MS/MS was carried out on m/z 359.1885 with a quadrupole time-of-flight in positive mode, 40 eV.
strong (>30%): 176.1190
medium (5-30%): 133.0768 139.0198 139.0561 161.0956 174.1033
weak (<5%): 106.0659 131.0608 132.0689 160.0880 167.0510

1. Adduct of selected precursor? [M+H]+
2. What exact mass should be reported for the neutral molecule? 358.1805
3. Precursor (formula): C19H24FN4O2+
4. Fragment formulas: 167.0510 C9H8FO2+; 139.0561 C8H8FO+; 139.0198 C7H4FO2+
5. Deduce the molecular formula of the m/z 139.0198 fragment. C7H4FO2+
6. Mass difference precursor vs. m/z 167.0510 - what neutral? C10H16N4
7. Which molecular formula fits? C19H23FN4O2
8. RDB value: 10
9. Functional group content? amide; aniline nitrogen; benzene ring; pyrrolidine; aryl fluoride
10. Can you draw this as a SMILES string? CCOc1c(F)cccc1C(=O)N1CCCC1c1ccc(N(C)C)nn1
